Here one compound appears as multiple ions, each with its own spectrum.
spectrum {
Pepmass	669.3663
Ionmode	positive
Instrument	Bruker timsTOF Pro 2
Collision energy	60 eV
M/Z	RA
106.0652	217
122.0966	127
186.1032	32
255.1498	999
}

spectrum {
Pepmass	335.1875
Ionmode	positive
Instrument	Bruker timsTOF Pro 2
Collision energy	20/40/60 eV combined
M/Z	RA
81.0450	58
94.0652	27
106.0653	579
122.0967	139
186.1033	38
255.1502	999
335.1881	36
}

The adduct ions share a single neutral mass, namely 334.1795 from 669.3663 as [2M+H]+, 334.1802 from 335.1875 as [M+H]+.
From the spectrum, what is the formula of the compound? C20H22N4O. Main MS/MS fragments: from the [2M+H]+ precursor, 255.1498 C16H19N2O+, 186.1032 C11H12N3+, 122.0966 C8H12N+, 106.0652 C7H8N+. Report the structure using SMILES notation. CCN(C(=O)Cc1ccc(NCc2ncc[nH]2)cc1)c1ccccc1.
